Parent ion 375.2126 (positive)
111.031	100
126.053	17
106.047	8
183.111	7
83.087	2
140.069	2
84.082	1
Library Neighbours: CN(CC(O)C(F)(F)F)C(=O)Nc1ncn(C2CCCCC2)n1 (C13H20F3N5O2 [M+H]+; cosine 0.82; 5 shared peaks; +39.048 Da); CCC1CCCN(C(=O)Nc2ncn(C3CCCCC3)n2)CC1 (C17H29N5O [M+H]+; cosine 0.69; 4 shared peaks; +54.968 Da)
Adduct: [M+H]+
Candidate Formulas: C12H27N10O2P (-0.8 ppm), C16H25F3N6O (+3.0 ppm), C19H24F2N6 (+6.1 ppm), C20H32ClFO3 (+7.8 ppm); 57 CHNOPSFCl formulas within 10 ppm
Formula: C16H25F3N6O
Smiles: CC1CN(C(=O)Nc2ncn(C3CCCCC3)n2)CCN1CC(F)(F)F
Name: N-(1-cyclohexyl-1H-1,2,4-triazol-3-yl)-3-methyl-4-(2,2,2-trifluoroethyl)piperazine-1-carboxamide
Instrument: Bruker timsTOF Pro 2
Collision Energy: 60 eV
Ccs: 194.7
